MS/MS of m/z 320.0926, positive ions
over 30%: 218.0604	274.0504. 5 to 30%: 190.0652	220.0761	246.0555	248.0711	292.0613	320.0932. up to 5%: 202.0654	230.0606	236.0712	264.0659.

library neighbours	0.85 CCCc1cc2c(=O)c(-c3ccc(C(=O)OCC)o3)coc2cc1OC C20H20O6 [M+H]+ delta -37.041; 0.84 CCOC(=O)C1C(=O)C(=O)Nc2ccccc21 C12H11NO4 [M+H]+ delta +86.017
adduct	[M+H]+
candidate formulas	C8H18FN3O7S (+1.2 ppm), C11H15ClFN5O3 (+1.8 ppm), C19H13NO4 (+2.7 ppm), C9H14FN7O3S (-3.0 ppm), C9H20ClFN3O4P (-3.4 ppm); 31 CHNOPSFCl formulas within 5 ppm
formula	C19H13NO4
fragments	274.0504 C17H8NO3+, 218.0604 C15H8NO+, 190.0652 C14H8N+
neutral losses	C2H6O (ethanol) to 274.0504
smiles	CCOC(=O)c1c2c3c(cccc3[nH]c1=O)C(=O)c1ccccc1-2
name	NQDI-1
instrument	Orbitrap ID-X
collision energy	stepped or merged NCE 15/20/60
